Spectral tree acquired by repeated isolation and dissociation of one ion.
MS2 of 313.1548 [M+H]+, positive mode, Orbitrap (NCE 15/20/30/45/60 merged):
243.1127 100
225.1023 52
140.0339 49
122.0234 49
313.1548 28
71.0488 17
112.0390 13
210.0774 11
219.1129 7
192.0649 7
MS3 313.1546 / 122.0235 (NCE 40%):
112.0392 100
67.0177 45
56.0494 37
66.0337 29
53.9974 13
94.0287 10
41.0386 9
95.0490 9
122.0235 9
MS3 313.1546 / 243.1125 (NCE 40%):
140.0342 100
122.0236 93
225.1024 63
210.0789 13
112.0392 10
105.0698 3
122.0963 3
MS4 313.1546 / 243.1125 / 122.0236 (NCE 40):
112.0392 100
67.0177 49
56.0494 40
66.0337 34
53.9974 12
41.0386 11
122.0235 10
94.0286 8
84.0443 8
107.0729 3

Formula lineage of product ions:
C18H21N2O3+, minus C12H17NO gives C6H4NO2+
C18H21N2O3+, minus C4H6O gives C14H15N2O2+, minus C8H11N gives C6H4NO2+
Q: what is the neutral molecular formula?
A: C18H20N2O3
Q: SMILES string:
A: Cc1ccc(NC(=O)c2cccnc2OC2CCOC2)cc1C
